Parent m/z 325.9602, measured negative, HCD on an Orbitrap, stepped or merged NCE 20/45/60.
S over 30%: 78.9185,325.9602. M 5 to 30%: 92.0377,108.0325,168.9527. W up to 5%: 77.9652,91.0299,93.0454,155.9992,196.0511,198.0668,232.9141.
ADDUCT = [M-H]-
FORMULA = C11H10BrN3O2S
PRECURSOR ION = C11H9BrN3O2S-
FRAGMENTS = 168.9527 C6H4BrN-; 92.0377 C5H4N2-; 78.9185 Br-
GROUPS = aniline nitrogen; sulfonamide; benzene ring; pyridine; aryl bromide
SMILES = NS(=O)(=O)c1cnccc1Nc1cccc(Br)c1
